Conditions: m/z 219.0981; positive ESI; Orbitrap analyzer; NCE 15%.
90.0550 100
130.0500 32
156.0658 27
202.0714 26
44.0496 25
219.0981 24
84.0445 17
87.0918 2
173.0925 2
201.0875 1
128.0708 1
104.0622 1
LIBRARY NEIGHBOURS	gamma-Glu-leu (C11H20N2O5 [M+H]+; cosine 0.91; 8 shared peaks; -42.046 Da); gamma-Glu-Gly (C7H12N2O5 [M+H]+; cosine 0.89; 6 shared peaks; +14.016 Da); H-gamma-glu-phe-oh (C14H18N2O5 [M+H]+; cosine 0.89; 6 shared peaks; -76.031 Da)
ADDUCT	[M+H]+
FORMULA	C8H14N2O5
FRAGMENTS	156.0658 C7H10NO3+, 130.0500 C5H8NO3+, 90.0550 C3H8NO2+
RDBE	3
CLASS	Organic acids and derivatives > Carboxylic acids and derivatives > Amino acids, peptides, and analogues
SMILES	CC(NC(=O)CCC(N)C(=O)O)C(=O)O
NAME	Gamma-Glutamylalanine
